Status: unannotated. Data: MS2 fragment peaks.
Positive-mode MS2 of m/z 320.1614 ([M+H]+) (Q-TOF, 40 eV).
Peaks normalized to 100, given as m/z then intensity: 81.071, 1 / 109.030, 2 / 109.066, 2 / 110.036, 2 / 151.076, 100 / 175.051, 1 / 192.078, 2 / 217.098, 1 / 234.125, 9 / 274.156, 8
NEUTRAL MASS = 319.1532
PRECURSOR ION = C16H22N3O4+
FRAGMENTS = 274.156 C15H20N3O2+, 234.125 C12H16N3O2+, 151.076 C9H11O2+
FORMULA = C16H21N3O4
SMILES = c1c(NC(=O)c2cc(C(C)C)oc2C)cnn1C(C)(C)C(=O)O
NAME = 2-methyl-2-{4-[2-methyl-5-(propan-2-yl)furan-3-amido]-1H-pyrazol-1-yl}propanoic acid
